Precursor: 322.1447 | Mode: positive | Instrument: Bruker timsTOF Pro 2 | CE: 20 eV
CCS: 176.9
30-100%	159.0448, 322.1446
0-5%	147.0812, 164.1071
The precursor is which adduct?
[M+H]+
Candidate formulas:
C8H22F2N5O4P (-1.0 ppm), C20H19NO3 (+2.9 ppm), C13H16FN7O2 (+7.7 ppm), C13H24FN3OS2 (+9.2 ppm); 38 CHNOPSFCl formulas within 10 ppm
Formula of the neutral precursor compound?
C20H19NO3
Formula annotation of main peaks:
159.0448 C10H7O2+
Report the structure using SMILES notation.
Cc1oc2ccccc2c1C(=O)N1CC(COc2ccccc2)C1
Name:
1-(2-methyl-1-benzofuran-3-carbonyl)-3-(phenoxymethyl)azetidine
